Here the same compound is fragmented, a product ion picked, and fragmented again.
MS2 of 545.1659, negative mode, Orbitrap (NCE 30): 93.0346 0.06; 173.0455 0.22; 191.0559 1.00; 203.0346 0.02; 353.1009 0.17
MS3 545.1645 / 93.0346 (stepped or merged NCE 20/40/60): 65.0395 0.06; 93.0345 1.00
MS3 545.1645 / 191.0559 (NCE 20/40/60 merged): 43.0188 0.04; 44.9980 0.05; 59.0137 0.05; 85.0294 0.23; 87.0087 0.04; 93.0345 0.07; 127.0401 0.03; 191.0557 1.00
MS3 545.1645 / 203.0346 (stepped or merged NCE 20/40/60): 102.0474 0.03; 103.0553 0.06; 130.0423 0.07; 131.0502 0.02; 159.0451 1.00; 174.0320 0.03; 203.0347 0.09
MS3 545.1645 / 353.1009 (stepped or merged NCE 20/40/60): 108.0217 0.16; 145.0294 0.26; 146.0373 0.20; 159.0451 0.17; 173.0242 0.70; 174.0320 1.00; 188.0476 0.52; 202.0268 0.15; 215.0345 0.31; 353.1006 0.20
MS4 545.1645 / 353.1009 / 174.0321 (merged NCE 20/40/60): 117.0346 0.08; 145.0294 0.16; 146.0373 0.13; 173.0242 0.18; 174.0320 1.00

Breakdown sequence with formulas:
C27H29O12-, minus C21H24O11 gives C6H5O-
C27H29O12-, minus C20H18O6 gives C7H11O6-
C27H29O12-, minus C16H22O8 gives C11H7O4-
C27H29O12-, minus C7H12O6 gives C20H17O6-, minus C10H11O3 gives C10H6O3-
1. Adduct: [M-H]-
2. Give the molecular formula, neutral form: C27H30O12
3. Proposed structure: COc1cc(C2Oc3c(OC)cc(C=CC(=O)OC4CC(O)(C(=O)O)CC(O)C4O)cc3C2CO)ccc1O
